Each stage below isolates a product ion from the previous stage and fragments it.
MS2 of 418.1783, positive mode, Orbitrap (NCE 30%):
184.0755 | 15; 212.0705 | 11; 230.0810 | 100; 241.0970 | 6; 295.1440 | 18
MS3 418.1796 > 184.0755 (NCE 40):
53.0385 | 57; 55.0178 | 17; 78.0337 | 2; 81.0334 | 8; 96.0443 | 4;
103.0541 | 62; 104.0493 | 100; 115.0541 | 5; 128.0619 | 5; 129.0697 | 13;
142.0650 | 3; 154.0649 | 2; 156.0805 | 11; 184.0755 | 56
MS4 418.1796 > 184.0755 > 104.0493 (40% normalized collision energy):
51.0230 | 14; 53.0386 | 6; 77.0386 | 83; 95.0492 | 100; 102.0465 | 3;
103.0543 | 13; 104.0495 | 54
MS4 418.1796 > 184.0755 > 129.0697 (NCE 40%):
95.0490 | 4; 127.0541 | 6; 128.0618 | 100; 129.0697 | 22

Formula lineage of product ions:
C21H28N3O4S+ -(C9H18N2O3S)-> C12H10NO+ -(C2HNO)-> C10H9+
What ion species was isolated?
[M+H]+
Suggest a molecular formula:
C21H27N3O4S
Which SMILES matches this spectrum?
CCS(=O)(=O)N(C)C1CCN(C(=O)c2nc(-c3ccccc3)oc2C2CC2)CC1
